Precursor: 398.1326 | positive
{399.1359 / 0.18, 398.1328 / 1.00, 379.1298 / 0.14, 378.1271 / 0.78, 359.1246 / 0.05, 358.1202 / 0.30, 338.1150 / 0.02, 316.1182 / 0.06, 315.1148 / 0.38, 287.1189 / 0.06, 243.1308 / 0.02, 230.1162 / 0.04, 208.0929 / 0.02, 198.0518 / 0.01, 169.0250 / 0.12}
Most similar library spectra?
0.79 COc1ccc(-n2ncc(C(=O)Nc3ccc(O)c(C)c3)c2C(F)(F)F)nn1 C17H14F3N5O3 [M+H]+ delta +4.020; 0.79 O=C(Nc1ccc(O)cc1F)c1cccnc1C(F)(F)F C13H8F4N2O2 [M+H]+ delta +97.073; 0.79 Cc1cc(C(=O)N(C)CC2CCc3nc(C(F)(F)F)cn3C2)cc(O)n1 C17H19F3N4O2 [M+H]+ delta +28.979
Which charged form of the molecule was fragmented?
[M+H]+
Neutral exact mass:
397.1249
Anyone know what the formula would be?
C18H18F3N3O4
Fragment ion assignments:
378.1271 C18H18F2N3O4+, 358.1202 C18H17FN3O4+, 230.1162 C12H15F3N+, 169.0250 C6H5N2O4+
List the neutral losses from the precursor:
FH (hydrogen fluoride) to 378.1271
Structure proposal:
COc1c(C(=O)N2CCCC(c3cccc(C(F)(F)F)c3)C2)[nH]c(=O)[nH]c1=O
Instrument:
Bruker timsTOF Pro 2
Which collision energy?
20 eV
Collision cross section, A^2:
182.1
